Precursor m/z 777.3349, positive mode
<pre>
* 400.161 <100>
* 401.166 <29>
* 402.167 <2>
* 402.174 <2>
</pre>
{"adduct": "[2M+Na]+", "formula": "C20H22F3N3O", "fragments": "400.161 C20H22F3N3NaO+", "rdbe": "10", "instrument": "Bruker timsTOF Pro 2", "collision_energy": "60 eV", "ccs": "277.5"}
